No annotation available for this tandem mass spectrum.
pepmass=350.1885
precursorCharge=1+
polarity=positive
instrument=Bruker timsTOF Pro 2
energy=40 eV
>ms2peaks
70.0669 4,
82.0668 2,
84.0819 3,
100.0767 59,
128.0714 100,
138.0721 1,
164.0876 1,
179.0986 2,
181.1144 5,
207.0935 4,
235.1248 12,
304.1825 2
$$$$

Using [M+H]+, the arithmetic 350.1885 - 1.0073 gives 349.1812 Da for M.
Mass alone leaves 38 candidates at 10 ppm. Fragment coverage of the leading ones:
C15H25F2N3O4 -0.3 ppm, 100%
C10H23N9O5 -2.8 ppm, 100%
C18H24FN3O3 +3.0 ppm, 100%
C18H27N3O2S -3.4 ppm, 100%
C11H21F2N9O2 +7.4 ppm, 100%
Fragment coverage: C18H24FN3O3 equals C10H23N9O5. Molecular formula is C18H24FN3O3 (+3.0 ppm, RDBE 8).
Interpreting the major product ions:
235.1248 C13H16FN2O+, loss of C5H9NO2
181.1144 C10H14FN2+, loss of C8H11NO3
128.0714 C6H10NO2+, loss of C12H15FN2O
100.0767 C5H10NO+, loss of C13H15FN2O2
70.0669 C4H8N+, loss of C14H17FN2O3; pyrrolinium (proline/pyrrolidine immonium)
Here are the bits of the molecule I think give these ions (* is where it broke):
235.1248 *CCC(=O)N1CCN(c2ccc(F)cc2)CC1
181.1144 *N1CCN(c2ccc(F)cc2)CC1
128.0714 *CN1CCCC1C(=O)O
100.0767 *C(=O)C1CCCN1*
Formula C18H24FN3O3 - structure O=C(O)C1CCCN1CCC(=O)N1CCN(c2ccc(F)cc2)CC1.
